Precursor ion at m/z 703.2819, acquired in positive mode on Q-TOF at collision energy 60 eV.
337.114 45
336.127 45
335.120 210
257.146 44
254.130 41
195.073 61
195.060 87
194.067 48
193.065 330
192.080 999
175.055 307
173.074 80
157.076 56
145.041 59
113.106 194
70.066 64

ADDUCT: [2M+H]+
NEUTRAL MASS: 351.1365
FORMULA: C15H21N5O3S
FRAGMENTS: 192.080 C6H14N3O2S+, 173.074 C7H13N2OS+, 113.106 C6H13N2+
SMILES: N#Cc1cccc(NC(=O)CCN2CCC(NS(N)(=O)=O)CC2)c1
